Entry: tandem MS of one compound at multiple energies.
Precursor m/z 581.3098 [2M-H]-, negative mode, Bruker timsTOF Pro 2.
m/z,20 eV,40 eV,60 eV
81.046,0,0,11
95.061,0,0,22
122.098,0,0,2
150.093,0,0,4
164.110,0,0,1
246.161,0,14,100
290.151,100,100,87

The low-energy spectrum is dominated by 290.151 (C15H20N3O3-), the high-energy spectrum by 246.161 (C14H20N3O-).
FORMULA: C15H21N3O3
SMILES: Cc1cc(C(=O)N2CCC(C(=O)O)C3CCCC32)n(C)n1
